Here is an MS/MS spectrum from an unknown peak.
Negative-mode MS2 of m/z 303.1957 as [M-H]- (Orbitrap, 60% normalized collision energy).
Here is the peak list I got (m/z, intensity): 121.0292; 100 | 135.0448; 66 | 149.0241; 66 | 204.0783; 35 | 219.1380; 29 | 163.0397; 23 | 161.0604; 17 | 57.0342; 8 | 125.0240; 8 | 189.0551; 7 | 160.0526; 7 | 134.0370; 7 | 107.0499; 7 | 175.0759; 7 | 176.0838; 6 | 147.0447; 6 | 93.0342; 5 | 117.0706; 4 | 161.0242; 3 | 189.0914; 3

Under [M-H]-, neutral M equals 303.1957 + 1.0073 = 304.2030 Da.
Of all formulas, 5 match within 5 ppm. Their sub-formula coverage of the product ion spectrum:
C14H29ClN4O 0.0 ppm, 17%
C13H29N4O2P +0.5 ppm, 6%
C17H30F2S -2.1 ppm, 34%
C12H25FN6O2 +2.2 ppm, 17%
C19H28O3 -2.9 ppm, 100%
m/z 121.0292 is explained by C19H28O3 as C7H5O2-; no subformula of C17H30F2S matches it.
Consensus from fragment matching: C19H28O3 (-2.9 ppm error, RDBE 6).
Reading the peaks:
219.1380 C14H19O2-, loss of C5H8O
204.0783 C12H12O3-, loss of C7H15
189.0551 C11H9O3-, loss of C8H18
163.0397 C9H7O3-, loss of C10H20
161.0604 C10H9O2-, loss of C9H18O
160.0526 C10H8O2-, loss of C9H19O
149.0241 C8H5O3-, loss of C11H22
135.0448 C8H7O2-, loss of C11H20O
121.0292 C7H5O2-, loss of C12H22O
Annotation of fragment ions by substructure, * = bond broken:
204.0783 *c1c(O)cc(CC=C(C)C)c(O)c1C=O
The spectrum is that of Flavoglaucin, C19H28O3, SMILES CCCCCCCc1c(O)cc(CC=C(C)C)c(O)c1C=O.
Biosynthesis-based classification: Polyketides / Aromatic polyketides
Most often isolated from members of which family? Trichocomaceae
